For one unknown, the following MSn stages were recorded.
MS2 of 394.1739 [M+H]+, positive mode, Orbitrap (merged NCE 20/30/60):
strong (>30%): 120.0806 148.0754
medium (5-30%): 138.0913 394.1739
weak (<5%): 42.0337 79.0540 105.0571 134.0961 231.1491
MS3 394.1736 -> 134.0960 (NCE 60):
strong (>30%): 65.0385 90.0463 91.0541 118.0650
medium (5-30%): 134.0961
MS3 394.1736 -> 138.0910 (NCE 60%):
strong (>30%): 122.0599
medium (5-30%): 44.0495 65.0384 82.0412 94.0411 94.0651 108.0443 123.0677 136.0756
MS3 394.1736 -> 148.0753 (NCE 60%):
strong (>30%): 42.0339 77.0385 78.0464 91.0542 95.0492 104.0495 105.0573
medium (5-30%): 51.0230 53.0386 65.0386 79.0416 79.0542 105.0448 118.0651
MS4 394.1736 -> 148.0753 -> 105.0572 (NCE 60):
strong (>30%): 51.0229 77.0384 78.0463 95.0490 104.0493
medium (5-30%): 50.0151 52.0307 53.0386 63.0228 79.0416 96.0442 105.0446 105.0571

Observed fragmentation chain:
C20H23F3N3O2+ -(C11H11F3N2O2)-> C9H12N+
C20H23F3N3O2+ -(C11H13F3N2O)-> C9H10NO+ -(C2H3O)-> C7H7N+
1. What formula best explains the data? C20H22F3N3O2
2. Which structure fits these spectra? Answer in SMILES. CN(C)c1cccc(C(=O)N2CCC(COc3cccc(C(F)(F)F)n3)C2)c1
